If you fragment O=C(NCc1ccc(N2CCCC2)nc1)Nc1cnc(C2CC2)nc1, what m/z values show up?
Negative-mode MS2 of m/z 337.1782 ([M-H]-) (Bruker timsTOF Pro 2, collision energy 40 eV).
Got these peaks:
strong (>30%): 134.073 [C7H8N3-]
medium (5-30%): 107.063 [C6H7N2-]
CCS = 199.1
